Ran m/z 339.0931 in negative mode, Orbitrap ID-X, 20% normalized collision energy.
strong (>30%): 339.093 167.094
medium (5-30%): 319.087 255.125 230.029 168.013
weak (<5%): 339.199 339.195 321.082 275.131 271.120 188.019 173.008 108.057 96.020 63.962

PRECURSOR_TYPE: [M-H]-
Theoretical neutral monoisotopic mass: 340.1005
Which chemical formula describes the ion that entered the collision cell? C14H16FN4O3S-
Fragment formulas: 230.029 C9H9FNO3S-; 168.013 C7H6NO2S-; 167.094 C7H11N4O-
Propose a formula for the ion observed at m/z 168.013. C7H6NO2S-
What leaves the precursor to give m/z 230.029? C5H7N3
Which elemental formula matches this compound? C14H17FN4O3S
What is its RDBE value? 8
Anyone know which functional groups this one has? sulfonamide; benzene ring; aryl fluoride
What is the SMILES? S(=O)(=O)(Cc1ccccc1F)NCC1CCC(c2ncn[nH]2)O1
